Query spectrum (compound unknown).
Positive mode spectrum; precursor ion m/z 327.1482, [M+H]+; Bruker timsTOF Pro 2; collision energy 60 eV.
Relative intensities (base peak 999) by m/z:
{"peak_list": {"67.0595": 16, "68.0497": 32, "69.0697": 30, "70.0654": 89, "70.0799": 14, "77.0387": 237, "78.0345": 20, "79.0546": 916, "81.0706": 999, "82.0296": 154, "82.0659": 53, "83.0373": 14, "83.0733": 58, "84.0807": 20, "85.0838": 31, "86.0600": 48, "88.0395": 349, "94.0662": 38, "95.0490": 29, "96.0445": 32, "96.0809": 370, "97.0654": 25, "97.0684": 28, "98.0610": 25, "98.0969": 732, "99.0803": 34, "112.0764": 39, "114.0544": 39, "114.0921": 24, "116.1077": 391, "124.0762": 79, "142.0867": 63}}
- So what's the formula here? C16H23ClN2O3
- What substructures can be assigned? alcohol; urea; benzene ring; piperidine; aryl chloride
- SMILES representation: CC(CNC(=O)N1CCCC(CO)C1)Oc1ccc(Cl)cc1
- What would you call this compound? N-[2-(4-chlorophenoxy)propyl]-3-(hydroxymethyl)piperidine-1-carboxamide
